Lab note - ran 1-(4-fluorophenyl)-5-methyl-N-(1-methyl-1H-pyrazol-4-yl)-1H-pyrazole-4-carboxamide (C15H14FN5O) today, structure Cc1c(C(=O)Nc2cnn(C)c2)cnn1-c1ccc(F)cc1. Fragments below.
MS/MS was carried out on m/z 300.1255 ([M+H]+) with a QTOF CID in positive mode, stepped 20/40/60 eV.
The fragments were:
[95.0296, 6]
[107.0296, 2]
[134.0408, 6]
[136.0564, 8]
[148.0565, 7]
[151.0671, 4]
[160.0449, 5]
[174.0595, 3]
[175.0672, 5]
[177.0832, 6]
[203.0623, 100]
[300.1265, 69]
Collision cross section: 178.4
